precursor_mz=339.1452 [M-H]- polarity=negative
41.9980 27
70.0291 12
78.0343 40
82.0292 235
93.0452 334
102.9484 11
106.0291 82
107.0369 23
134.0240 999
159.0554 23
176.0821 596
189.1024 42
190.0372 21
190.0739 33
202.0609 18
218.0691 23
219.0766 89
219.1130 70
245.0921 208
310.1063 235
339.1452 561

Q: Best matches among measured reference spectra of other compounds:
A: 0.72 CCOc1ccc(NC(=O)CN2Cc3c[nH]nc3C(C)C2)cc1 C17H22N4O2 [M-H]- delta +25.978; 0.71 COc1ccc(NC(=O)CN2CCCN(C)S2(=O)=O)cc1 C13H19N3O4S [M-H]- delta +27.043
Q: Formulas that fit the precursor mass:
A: C15H26F2O4S (+1.4 ppm), C18H20N4O3 (-3.1 ppm), C18H25FO3S (+4.8 ppm); 26 CHNOPSFCl formulas within 5 ppm
Q: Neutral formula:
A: C18H20N4O3
Q: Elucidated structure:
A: O(CC)c1ccc(NC(=O)N2CCN(c3cccnc3)C(=O)C2)cc1
Q: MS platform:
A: Orbitrap ID-X
Q: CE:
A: NCE 20/30/60 merged
